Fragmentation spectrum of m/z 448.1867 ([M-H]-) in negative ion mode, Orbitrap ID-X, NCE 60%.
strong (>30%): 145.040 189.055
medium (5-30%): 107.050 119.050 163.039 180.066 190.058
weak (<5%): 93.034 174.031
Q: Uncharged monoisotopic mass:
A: 449.1951
Q: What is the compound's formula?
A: C25H27N3O5
Q: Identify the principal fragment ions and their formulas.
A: 189.055 C11H9O3-; 180.066 C9H10NO3-; 163.039 C9H7O3-; 145.040 C8H5N2O-; 119.050 C8H7O-; 107.050 C7H7O-
Q: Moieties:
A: carboxylic acid, amide, phenol, benzene ring, pyrimidine
Q: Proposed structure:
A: O=C(NC(Cc1ccc(O)cc1)C(=O)O)C1CCC(Cn2cnc3ccccc3c2=O)CC1
